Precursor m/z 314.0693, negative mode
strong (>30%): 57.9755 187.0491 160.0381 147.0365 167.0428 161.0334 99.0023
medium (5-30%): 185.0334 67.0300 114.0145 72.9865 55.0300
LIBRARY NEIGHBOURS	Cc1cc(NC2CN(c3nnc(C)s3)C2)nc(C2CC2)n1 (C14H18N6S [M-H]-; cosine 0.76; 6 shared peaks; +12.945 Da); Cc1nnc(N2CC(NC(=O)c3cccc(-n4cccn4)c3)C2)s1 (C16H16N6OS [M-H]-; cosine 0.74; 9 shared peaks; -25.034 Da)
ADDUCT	[M-H]-
FORMULA	C12H12F3N5S
FRAGMENTS	187.0491 C8H6F3N2-; 185.0334 C8H4F3N2-; 167.0428 C8H5F2N2-; 161.0334 C6H4F3N2-; 160.0381 C7H5F3N-; 147.0365 C8H4FN2-; 99.0023 C3H3N2S-; 67.0300 C3H3N2-
SMILES	Cc1nnc(N2CC(Nc3ccc(C(F)(F)F)cn3)C2)s1
INSTRUMENT	Orbitrap ID-X
COLLISION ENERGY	NCE 60
